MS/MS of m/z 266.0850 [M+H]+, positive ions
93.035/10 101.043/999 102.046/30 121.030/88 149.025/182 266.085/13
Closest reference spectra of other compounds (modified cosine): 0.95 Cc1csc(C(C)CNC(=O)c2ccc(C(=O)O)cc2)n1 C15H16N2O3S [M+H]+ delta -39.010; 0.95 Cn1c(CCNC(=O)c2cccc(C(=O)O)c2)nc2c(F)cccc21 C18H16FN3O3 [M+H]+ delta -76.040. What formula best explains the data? C13H15NO3S. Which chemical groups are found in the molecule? carboxylic acid, amide, thioether, benzene ring. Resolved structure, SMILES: O=C(O)c1cccc(C(=O)NCC2CCCS2)c1. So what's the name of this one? 3-{[(thiolan-2-yl)methyl]carbamoyl}benzoic acid. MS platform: Bruker timsTOF Pro 2. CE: 20/40/60 eV combined. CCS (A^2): 162.2.
